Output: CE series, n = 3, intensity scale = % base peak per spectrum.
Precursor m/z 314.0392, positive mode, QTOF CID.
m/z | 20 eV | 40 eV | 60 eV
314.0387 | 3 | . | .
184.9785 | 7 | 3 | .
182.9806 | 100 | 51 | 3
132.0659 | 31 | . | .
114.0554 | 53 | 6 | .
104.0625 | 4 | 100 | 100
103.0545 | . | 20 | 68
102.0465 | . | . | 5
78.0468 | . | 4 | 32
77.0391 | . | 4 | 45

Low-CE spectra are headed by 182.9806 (C8H8Br+); high-CE spectra are headed by 104.0625 (C8H8+).
adduct	[M+H]+
fragments	182.9806 C8H8Br+; 132.0659 C5H10NO3+; 114.0554 C5H8NO2+; 104.0625 C8H8+; 103.0545 C8H7+; 78.0468 C6H6+; 77.0391 C6H5+
formula	C13H16BrNO3
smiles	CC(C(=O)O)C(=O)N(C)C(C)c1ccccc1Br
name	2-{[1-(2-bromophenyl)ethyl](methyl)carbamoyl}-2-methylacetic acid
